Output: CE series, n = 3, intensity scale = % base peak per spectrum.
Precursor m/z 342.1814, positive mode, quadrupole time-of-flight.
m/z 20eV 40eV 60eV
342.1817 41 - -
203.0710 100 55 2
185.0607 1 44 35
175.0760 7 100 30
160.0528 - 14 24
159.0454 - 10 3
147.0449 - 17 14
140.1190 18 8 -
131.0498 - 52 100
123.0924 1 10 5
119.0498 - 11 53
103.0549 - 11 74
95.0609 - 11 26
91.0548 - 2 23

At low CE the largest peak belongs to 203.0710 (C12H11O3+); by high CE, 131.0498 (C9H7O+) is largest.
Anyone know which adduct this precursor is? [M+H]+
Major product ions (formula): 203.0710 C12H11O3+, 185.0607 C12H9O2+, 175.0760 C11H11O2+, 147.0449 C9H7O2+, 140.1190 C7H14N3+, 131.0498 C9H7O+, 119.0498 C8H7O+, 103.0549 C8H7+
Candidate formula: C19H23N3O3
Canonical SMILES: Cc1[nH]ncc1CCCNC(=O)C1CC1c1ccc2c(c1)OCCO2
